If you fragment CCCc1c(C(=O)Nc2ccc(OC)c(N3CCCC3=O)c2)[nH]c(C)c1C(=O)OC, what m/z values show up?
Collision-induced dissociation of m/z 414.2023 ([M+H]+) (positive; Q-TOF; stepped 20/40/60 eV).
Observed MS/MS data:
strong (>30%): 176.0714 382.1766
medium (5-30%): 120.0815 148.0768 150.0916 192.0900 207.1137
weak (<5%): 77.0389 79.0549 136.0636 233.0920 364.1667
Ion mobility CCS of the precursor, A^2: 206.3
